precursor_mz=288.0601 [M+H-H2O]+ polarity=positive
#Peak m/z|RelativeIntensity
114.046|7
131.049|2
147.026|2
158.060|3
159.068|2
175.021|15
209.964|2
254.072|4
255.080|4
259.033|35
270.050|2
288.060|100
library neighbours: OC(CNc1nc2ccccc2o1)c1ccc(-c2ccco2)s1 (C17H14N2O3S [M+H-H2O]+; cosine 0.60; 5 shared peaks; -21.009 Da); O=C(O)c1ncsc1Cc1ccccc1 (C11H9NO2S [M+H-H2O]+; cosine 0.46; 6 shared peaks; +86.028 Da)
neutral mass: 305.0634
candidate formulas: C14H12FN3O2S (-0.1 ppm), C8H20ClN3O3S2 (-0.2 ppm), C8H15Cl2F2N5O (+4.0 ppm); 29 CHNOPSFCl formulas within 5 ppm
formula: C14H12FN3O2S
smiles: OC(CNc1ncc(F)cn1)c1ccc(-c2ccco2)s1
name: 2-[(5-fluoropyrimidin-2-yl)amino]-1-[5-(furan-2-yl)thiophen-2-yl]ethan-1-ol
instrument: Orbitrap ID-X
collision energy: 20% (normalized)
